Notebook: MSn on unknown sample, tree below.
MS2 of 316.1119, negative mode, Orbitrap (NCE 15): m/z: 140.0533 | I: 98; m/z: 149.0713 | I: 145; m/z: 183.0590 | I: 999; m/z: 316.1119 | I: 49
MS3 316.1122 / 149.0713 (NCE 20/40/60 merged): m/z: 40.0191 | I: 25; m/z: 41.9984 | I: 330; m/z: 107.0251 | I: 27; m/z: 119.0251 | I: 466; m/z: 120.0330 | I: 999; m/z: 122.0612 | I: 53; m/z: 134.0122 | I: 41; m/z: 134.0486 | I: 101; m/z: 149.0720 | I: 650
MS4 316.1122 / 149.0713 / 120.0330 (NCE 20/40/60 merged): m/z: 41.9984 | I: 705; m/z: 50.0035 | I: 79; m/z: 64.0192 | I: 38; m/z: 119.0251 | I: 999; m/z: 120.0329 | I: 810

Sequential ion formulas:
C16H18N3O2S-, minus C8H9NOS gives C8H9N2O-, minus C2H5 gives C6H4N2O-
ADDUCT	[M-H]-
FORMULA	C16H19N3O2S
SMILES	CCc1c(C)sc(NC(=O)Nc2ccc(C)cc2)c1C(N)=O
